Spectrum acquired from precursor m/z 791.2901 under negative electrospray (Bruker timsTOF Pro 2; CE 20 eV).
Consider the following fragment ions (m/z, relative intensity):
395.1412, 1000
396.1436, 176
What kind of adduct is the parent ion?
[2M-H]-
Proposed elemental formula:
C22H21FN2O4
Looking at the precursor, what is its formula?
C44H41F2N4O8-
